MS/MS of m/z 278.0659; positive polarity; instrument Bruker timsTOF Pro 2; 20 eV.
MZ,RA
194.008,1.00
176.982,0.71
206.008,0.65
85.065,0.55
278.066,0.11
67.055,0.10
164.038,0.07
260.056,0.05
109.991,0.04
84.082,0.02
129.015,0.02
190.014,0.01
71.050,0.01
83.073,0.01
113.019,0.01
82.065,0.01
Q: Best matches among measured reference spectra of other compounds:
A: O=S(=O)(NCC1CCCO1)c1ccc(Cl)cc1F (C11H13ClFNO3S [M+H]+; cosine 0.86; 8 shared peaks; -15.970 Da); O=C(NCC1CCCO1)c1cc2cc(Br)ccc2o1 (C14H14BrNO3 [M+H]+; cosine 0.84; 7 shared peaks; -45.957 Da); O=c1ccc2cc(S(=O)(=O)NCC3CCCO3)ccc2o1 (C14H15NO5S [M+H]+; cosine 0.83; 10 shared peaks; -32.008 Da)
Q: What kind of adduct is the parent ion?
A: [M+H]+
Q: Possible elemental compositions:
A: C11H13F2NO3S (+0.7 ppm), C8H12ClN5O4 (+3.0 ppm), C7H13F2NO8 (-8.3 ppm), C11H10F3NO4 (+8.8 ppm); 36 CHNOPSFCl formulas within 10 ppm
Q: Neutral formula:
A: C11H13F2NO3S
Q: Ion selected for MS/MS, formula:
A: C11H14F2NO3S+
Q: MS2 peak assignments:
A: 206.008 C7H6F2NO2S+; 194.008 C6H6F2NO2S+; 176.982 C6H3F2O2S+
Q: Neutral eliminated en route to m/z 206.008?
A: C4H8O
Q: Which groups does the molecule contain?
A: sulfonamide, benzene ring, aryl fluoride
Q: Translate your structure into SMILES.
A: O=S(=O)(NCC1CCCO1)c1c(F)cccc1F
